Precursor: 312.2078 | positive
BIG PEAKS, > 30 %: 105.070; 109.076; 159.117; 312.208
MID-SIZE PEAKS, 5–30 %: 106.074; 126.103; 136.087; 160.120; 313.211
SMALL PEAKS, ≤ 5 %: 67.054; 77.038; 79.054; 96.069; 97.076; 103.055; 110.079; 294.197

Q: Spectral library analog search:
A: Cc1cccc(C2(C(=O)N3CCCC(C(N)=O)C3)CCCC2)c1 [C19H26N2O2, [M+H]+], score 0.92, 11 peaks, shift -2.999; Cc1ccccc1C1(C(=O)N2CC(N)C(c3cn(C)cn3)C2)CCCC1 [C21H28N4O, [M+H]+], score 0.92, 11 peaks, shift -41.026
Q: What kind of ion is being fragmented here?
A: [M+H]+
Q: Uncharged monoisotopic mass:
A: 311.1998
Q: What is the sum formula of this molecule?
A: C19H25N3O
Q: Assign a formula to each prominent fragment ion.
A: 159.117 C12H15+; 136.087 C7H10N3+; 126.103 C6H12N3+; 109.076 C6H9N2+; 105.070 C8H9+
Q: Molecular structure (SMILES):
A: c1cn(C)c(CCNC(=O)C2(c3cccc(C)c3)CCCC2)n1
Q: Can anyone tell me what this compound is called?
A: N-[2-(1-methyl-1H-imidazol-2-yl)ethyl]-1-(3-methylphenyl)cyclopentane-1-carboxamide
Q: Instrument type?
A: Bruker timsTOF Pro 2
Q: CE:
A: stepped 20/40/60 eV
Q: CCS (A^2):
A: 180.1
